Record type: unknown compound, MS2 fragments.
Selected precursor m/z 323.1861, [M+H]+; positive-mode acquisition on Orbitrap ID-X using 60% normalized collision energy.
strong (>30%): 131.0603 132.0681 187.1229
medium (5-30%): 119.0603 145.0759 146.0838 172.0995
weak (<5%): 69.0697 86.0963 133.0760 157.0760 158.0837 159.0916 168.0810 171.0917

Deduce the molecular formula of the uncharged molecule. C19H22N4O
Substructure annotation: urea, benzene ring, imidazole
Suggested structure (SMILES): c1ccccc1NC(=O)NC(c1nc2ccccc2[nH]1)C(C)CC
